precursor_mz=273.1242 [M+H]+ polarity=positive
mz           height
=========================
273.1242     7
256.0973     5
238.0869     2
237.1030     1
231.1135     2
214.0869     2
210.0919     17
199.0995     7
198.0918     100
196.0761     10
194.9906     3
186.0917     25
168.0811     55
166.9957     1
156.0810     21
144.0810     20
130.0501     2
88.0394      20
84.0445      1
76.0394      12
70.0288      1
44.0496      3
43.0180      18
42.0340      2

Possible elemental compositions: C8H16N8OS (+0.5 ppm), C7H18ClFN6O2 (+2.0 ppm), C12H23ClF2S (-2.9 ppm), C15H16N2O3 (+3.1 ppm), C14H21ClO3 (-3.7 ppm); 11 CHNOPSFCl formulas within 5 ppm
What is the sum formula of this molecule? C15H16N2O3
Can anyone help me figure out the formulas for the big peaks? 198.0918 C13H12NO+, 186.0917 C12H12NO+, 168.0811 C12H10N+, 156.0810 C11H10N+, 144.0810 C10H10N+
Detected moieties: carboxylic acid, ketone, primary amine, aniline nitrogen, benzene ring
Translate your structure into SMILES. O=C(O)C(N)CNc1ccc2cc(C(C)=O)ccc2c1
Record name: L-ANAP
MS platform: Orbitrap ID-X
CE: NCE 30%
